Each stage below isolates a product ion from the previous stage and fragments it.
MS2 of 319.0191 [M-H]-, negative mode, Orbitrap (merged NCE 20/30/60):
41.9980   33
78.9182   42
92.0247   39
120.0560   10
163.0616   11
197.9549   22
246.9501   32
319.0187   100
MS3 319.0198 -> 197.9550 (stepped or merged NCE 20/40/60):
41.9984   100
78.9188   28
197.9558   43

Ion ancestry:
C13H12BrN4O- -(C6H7N3)-> C7H5BrNO-
{"formula": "C13H13BrN4O", "smiles": "CCn1cc(C=NNC(=O)c2ccc(Br)cc2)cn1"}
